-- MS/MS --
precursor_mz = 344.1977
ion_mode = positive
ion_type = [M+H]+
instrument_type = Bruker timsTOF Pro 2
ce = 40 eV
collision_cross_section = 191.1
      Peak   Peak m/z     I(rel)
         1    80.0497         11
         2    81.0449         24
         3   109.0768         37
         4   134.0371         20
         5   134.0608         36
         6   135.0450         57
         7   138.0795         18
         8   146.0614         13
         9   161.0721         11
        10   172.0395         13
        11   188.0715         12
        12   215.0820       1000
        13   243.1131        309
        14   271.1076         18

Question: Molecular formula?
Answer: C19H25N3O3
Question: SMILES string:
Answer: Cc1ccc(OCc2nnc(C3CCC3)o2)c(C(=O)NCC(C)C)c1
Question: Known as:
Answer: 2-[(5-cyclobutyl-1,3,4-oxadiazol-2-yl)methoxy]-5-methyl-N-(2-methylpropyl)benzamide
